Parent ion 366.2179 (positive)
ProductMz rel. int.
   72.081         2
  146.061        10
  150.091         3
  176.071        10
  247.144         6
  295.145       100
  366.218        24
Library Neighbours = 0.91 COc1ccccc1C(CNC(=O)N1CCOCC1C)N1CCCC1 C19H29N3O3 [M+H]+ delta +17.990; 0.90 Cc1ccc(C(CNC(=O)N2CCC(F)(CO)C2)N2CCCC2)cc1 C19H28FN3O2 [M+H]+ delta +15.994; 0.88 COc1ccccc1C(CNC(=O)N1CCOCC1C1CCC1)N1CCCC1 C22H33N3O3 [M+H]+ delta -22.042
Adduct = [M+H]+
Formula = C19H28FN3O3
Groups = alcohol, methoxy, tertiary amine, urea, benzene ring, pyrrolidine
Smiles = COc1ccccc1C(CNC(=O)N1CCC(F)(CO)C1)N1CCCC1
Instrument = Orbitrap ID-X
Collision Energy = NCE 20
